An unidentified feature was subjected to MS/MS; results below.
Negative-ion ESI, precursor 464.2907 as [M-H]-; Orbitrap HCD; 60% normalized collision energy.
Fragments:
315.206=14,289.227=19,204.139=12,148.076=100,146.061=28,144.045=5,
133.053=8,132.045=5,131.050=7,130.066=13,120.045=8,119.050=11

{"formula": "C28H39N3O3", "class": "Phenylpiperidines", "smiles": "CC(C)C(CN1CCC(C)(c2cccc(O)c2)C(C)C1)NC(=O)C1Cc2ccc(O)cc2CN1", "name": "JDTic"}
